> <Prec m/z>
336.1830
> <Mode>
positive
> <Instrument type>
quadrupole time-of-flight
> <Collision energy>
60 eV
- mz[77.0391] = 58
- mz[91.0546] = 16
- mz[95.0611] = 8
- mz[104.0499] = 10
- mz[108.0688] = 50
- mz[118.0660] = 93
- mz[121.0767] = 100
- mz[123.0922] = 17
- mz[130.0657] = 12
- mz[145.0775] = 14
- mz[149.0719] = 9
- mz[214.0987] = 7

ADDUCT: [M+H]+
CANDIDATE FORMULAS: C13H26ClF4N3 (+1.7 ppm), C11H25F4N5S (-2.9 ppm), C19H21N5O (+3.3 ppm); 25 CHNOPSFCl formulas within 10 ppm
FORMULA: C19H21N5O
FRAGMENTS: 214.0987 C12H12N3O+, 149.0719 C8H9N2O+, 123.0922 C7H11N2+, 121.0767 C7H9N2+, 108.0688 C6H8N2+, 104.0499 C7H6N+, 95.0611 C5H7N2+, 77.0391 C6H5+
DIAGNOSTIC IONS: 77.0391 = phenyl
GROUPS: amide; benzene ring; pyrazole
SMILES: CCc1nnc(C)cc1C(=O)Nc1c(C)nn(-c2ccccc2)c1C
NAME: N-(3,5-dimethyl-1-phenyl-1H-pyrazol-4-yl)-3-ethyl-6-methylpyridazine-4-carboxamide
